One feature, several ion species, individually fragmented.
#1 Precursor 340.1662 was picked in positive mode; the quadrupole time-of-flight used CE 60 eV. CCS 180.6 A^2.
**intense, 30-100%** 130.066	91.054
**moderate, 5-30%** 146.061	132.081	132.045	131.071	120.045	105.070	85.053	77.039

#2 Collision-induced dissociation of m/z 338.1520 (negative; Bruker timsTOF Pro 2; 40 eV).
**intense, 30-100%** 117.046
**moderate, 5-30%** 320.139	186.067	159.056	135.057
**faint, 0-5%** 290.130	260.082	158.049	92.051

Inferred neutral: 339.1589 from 340.1662 as [M+H]+; 339.1593 from 338.1520 as [M-H]-
1. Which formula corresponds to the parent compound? C19H21N3O3
2. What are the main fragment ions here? from the [M-H]- precursor, 320.139 C19H18N3O2-; 186.067 C10H8N3O-; 159.056 C9H7N2O-; 135.057 C7H7N2O-; 117.046 C7H5N2-
3. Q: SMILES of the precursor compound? NC(=O)c1ccccc1NC(=O)CN1CCOCC1c1ccccc1
